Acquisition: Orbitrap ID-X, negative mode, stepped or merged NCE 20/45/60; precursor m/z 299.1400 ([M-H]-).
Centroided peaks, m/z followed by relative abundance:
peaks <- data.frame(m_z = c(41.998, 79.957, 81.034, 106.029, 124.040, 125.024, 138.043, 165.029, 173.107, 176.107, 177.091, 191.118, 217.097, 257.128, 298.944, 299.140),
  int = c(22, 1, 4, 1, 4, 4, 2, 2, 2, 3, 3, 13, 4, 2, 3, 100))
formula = C17H20N2O3
smiles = Cc1occc1C(=O)NNC(=O)c1ccc(C(C)(C)C)cc1
name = N'-(4-tert-butylbenzoyl)-2-methyl-3-furohydrazide
